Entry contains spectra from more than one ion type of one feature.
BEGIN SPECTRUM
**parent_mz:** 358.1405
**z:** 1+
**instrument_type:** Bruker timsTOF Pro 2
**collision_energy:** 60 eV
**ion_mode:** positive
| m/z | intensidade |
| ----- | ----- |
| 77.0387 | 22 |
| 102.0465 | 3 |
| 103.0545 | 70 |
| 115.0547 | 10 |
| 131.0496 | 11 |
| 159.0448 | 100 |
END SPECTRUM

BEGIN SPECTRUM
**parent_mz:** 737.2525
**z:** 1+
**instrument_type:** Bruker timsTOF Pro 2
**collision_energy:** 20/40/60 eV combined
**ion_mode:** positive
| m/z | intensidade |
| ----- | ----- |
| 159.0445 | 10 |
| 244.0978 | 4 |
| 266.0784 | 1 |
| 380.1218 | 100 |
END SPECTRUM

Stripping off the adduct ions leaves 357.1332 from 358.1405 as [M+H]+; 357.1316 from 737.2525 as [2M+Na]+.
1. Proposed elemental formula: C18H19N3O5
2. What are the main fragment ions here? from the [2M+Na]+ precursor, 380.1218 C18H19N3NaO5+, 244.0978 C14H14NO3+, 159.0445 C10H7O2+
3. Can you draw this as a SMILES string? COCc1nc(C2COCCN2C(=O)c2oc3ccccc3c2C)no1
